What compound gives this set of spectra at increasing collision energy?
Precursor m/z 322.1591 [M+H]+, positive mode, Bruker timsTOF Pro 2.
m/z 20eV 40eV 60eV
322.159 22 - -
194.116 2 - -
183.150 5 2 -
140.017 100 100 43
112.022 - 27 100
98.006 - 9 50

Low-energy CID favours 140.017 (C6H6NOS+), whereas high-energy CID favours 112.022 (C5H6NS+).
1. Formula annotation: C16H23N3O2S
2. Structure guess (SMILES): O=C(CCc1nccs1)N1CCC(N2CCCCC2=O)CC1
3. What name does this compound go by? 1'-[3-(1,3-thiazol-2-yl)propanoyl]-[1,4'-bipiperidin]-2-one
